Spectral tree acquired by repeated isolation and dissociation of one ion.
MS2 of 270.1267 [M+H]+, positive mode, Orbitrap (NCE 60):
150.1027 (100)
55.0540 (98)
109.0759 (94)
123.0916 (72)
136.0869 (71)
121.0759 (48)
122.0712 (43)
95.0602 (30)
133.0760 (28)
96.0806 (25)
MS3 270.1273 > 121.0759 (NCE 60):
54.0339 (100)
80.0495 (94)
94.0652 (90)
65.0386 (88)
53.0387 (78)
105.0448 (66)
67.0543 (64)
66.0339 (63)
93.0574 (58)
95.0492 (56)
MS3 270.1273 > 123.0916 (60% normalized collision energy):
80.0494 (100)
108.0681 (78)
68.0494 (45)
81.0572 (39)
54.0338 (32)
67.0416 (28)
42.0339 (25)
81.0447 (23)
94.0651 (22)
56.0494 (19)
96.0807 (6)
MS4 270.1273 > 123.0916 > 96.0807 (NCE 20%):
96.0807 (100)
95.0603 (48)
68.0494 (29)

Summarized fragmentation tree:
C12H20N3O2S+ -(C5H11NO2S)-> C7H9N2+
C12H20N3O2S+ -(C5H9NO2S)-> C7H11N2+ -(CHN)-> C6H10N+
formula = C12H19N3O2S
smiles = C=CCCS(=O)(=O)N1CCCc2c(cnn2C)C1
name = 5-(but-3-ene-1-sulfonyl)-1-methyl-1H,4H,5H,6H,7H,8H-pyrazolo[4,3-c]azepine
